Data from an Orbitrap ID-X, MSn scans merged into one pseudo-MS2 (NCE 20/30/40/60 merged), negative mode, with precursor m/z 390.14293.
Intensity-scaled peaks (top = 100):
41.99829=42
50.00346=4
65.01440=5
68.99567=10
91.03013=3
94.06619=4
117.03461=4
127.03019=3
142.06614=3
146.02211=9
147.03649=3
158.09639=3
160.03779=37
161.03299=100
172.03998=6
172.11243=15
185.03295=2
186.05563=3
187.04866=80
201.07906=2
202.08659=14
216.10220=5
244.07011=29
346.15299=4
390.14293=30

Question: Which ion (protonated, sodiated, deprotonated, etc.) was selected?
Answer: [M-H]-
Question: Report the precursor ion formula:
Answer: C20H19F3N3O2-
Question: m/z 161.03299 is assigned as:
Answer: C6H4F3N2-
Question: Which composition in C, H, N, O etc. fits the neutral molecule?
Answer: C20H20F3N3O2
Question: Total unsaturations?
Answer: 11
Question: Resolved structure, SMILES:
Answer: O=C(C(CC)c1ccccc1)N1CCN(c2ccnc(C(F)(F)F)c2)C(=O)C1
Question: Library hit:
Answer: 4-(2-Phenylbutanoyl)-1-[2-(trifluoromethyl)pyridin-4-yl]piperazin-2-one
